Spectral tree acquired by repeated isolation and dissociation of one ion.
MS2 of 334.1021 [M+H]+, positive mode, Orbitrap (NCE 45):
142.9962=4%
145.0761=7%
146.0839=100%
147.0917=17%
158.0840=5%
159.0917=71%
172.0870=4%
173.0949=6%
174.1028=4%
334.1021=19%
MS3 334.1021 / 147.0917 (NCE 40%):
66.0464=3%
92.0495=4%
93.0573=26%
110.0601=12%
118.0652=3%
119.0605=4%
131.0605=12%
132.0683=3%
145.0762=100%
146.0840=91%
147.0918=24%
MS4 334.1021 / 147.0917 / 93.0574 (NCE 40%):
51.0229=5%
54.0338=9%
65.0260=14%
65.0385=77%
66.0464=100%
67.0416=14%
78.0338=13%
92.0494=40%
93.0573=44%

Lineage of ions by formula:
C16H17FN3O2S+, minus C7H6FNO2S gives C9H11N2+
What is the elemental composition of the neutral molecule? C16H16FN3O2S. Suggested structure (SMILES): S(=O)(=O)(NCCc1cn2ccc(C)cc2n1)c1ccc(F)cc1.
